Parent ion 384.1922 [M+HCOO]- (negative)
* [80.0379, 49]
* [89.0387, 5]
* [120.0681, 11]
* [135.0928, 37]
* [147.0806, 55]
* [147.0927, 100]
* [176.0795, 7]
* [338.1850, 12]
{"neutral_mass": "339.1947", "formula": "C20H25N3O2", "precursor_ion": "C21H26N3O4-", "smiles": "CC1(C)COc2c(C(=O)N3CCC(Cc4ncc[nH]4)CC3)cccc21", "instrument": "Bruker timsTOF Pro 2", "collision_energy": "60 eV", "ccs": "194.0"}
